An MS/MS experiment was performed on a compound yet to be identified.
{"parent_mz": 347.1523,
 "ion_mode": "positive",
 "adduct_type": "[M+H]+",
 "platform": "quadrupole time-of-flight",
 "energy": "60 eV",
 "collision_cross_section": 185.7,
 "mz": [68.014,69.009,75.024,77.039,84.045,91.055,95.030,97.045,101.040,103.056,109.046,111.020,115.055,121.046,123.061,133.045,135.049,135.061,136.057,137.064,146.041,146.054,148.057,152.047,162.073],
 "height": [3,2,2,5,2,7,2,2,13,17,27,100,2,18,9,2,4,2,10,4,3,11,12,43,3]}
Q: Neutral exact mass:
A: 346.1441
Q: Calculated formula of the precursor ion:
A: C17H20FN4O3+
Q: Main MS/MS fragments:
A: 148.057 C9H7FN+; 121.046 C8H6F+; 109.046 C7H6F+
Q: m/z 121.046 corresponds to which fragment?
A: C8H6F+
Q: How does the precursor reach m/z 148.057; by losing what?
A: C8H13N3O3
Q: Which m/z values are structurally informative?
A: 109.046 = fluorobenzyl
Q: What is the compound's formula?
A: C17H19FN4O3
Q: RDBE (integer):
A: 10
Q: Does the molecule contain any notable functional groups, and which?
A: methoxy; urea; benzene ring; morpholine; pyrimidine; aryl fluoride
Q: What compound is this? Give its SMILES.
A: COc1cc(NC(=O)N2CC(C)OC(c3ccc(F)cc3)C2)ncn1
Q: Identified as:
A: 2-(4-fluorophenyl)-N-(6-methoxypyrimidin-4-yl)-6-methylmorpholine-4-carboxamide
